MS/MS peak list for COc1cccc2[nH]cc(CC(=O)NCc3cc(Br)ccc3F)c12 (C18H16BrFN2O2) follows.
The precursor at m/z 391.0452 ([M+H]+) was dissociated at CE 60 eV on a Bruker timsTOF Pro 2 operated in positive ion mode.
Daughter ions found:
intense [above 30% of base peak]: 130.066	160.077. moderate [5-30%]: 77.038	103.054	117.058	132.081	145.053	186.956. faint [below 5%]: 108.037	128.050.
CCS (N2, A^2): 182.2
